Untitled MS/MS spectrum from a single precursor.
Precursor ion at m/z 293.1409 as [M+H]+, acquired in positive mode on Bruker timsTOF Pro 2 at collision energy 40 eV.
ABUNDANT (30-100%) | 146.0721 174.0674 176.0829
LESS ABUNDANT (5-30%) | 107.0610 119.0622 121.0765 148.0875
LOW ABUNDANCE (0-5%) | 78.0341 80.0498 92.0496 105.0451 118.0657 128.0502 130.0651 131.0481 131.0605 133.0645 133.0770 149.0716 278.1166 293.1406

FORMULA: C17H16N4O
SMILES: Cc1nn(C)c2ncc(C(=O)N3CCc4ccccc43)cc12
NAME: 1-{1,3-dimethyl-1H-pyrazolo[3,4-b]pyridine-5-carbonyl}-2,3-dihydro-1H-indole
